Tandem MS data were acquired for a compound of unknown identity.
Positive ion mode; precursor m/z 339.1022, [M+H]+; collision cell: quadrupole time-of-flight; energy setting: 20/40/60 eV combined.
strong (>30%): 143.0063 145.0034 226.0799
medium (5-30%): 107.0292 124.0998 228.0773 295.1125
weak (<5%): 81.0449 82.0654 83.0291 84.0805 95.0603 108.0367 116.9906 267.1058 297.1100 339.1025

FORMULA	C15H16ClFN4O2
SMILES	O=C(O)c1cn(C2CCCN(Cc3ccc(Cl)c(F)c3)C2)nn1
